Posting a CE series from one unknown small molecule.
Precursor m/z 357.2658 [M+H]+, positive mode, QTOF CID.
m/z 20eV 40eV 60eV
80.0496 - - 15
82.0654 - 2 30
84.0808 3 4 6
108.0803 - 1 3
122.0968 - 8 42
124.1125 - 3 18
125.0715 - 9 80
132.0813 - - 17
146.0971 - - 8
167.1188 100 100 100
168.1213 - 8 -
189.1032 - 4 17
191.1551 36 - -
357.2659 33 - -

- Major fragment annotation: 191.1551 C12H19N2+, 189.1032 C11H13N2O+, 167.1188 C9H15N2O+, 132.0813 C9H10N+, 125.0715 C6H9N2O+, 124.1125 C8H14N+, 122.0968 C8H12N+, 82.0654 C5H8N+
- Formula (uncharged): C21H32N4O
- Elucidated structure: c1ccc(N(C)C2CCN(C(=O)NCC3CCN(C4CC4)C3)CC2)cc1
